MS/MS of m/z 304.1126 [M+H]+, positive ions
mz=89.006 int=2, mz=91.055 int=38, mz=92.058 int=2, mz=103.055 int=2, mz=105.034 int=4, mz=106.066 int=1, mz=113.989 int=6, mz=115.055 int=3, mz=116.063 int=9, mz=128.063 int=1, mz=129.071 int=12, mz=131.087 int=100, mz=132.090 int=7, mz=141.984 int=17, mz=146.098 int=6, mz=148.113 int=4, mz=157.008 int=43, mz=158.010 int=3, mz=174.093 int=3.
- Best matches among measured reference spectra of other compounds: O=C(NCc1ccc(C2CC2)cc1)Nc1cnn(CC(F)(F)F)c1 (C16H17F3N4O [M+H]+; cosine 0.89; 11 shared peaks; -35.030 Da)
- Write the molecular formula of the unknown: C15H17N3O2S
- Loss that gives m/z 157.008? C10H13N
- Which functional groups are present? methoxy; urea; benzene ring; pyrrolidine; thiazole
- Structural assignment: COc1cnc(NC(=O)N2CCC(c3ccccc3)C2)s1
- Compound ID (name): N-(5-methoxy-1,3-thiazol-2-yl)-3-phenylpyrrolidine-1-carboxamide
- Instrument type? Bruker timsTOF Pro 2
- Which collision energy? 40 eV
